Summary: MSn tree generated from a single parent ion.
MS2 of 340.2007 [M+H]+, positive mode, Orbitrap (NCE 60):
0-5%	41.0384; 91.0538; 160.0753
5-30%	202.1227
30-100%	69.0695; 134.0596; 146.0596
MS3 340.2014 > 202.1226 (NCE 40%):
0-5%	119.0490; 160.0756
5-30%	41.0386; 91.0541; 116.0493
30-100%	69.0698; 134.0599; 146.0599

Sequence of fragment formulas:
C20H26N3O2+ -(C7H10N2O)-> C13H16NO+
{"formula": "C20H25N3O2", "smiles": "CCC(C)C(C(=O)NCCn1cccc1)N1Cc2ccccc2C1=O"}
